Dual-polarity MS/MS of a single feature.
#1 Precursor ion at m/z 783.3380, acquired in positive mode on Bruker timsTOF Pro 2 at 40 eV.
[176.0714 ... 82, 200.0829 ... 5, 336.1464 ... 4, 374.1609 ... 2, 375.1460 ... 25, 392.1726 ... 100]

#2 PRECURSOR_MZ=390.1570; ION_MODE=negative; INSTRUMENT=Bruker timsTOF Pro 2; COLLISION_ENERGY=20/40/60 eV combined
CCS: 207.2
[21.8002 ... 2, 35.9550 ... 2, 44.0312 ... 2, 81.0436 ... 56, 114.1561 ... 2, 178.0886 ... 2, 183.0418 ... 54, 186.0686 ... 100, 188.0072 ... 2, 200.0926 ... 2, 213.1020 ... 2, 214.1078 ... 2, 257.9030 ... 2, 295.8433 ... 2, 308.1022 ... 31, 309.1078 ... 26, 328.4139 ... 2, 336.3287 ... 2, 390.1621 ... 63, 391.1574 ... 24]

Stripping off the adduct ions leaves 391.1654 from 783.3380 as [2M+H]+; 391.1643 from 390.1570 as [M-H]-.
Top-ranked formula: C21H21N5O3. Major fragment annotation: from the [M-H]- precursor, 308.1022 C17H14N3O3-; 186.0686 C10H8N3O-. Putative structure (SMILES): CCC(=O)Nc1cccc(C(=O)Nc2cc(C(N)=O)ccc2-n2cc(C)cn2)c1. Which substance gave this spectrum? 4-(4-methyl-1H-pyrazol-1-yl)-3-(3-propanamidobenzamido)benzamide.
